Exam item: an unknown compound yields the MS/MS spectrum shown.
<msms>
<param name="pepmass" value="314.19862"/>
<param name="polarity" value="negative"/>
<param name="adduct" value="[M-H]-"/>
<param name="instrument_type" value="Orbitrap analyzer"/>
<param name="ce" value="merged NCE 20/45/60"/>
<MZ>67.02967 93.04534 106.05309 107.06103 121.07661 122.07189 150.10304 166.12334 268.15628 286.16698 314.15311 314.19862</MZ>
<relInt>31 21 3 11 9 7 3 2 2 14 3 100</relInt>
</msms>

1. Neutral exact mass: 315.2059
2. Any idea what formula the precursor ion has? C17H24N5O-
3. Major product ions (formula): 286.16698 C15H20N5O-, 122.07189 C6H8N3-, 121.07661 C7H9N2-, 107.06103 C6H7N2-, 106.05309 C6H6N2-, 93.04534 C5H5N2-, 67.02967 C3H3N2-
4. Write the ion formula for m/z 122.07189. C6H8N3-
5. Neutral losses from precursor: C2H4 (ethylene) to 286.16698
6. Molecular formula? C17H25N5O
7. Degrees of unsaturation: 8
8. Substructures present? alcohol, secondary amine, pyrazole
9. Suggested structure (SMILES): OC1CC(Cn2cccn2)CC1NCc1cc(C2CCC2)[nH]n1
